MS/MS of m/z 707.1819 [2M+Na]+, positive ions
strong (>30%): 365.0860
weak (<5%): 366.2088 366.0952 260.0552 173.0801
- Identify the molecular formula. C14H16F2N4O2S
- Precursor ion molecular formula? C28H32F4N8NaO4S2+
- What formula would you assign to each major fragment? 173.0801 C7H10N4Na+
- Which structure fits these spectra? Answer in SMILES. Cc1cc(F)c(S(=O)(=O)N2CCCC2c2nncn2C)cc1F
- Identity: 3-[1-(2,5-difluoro-4-methylbenzenesulfonyl)pyrrolidin-2-yl]-4-methyl-4H-1,2,4-triazole
- Instrument: Bruker timsTOF Pro 2
- Which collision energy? 60 eV
- Collision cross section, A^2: 253.8
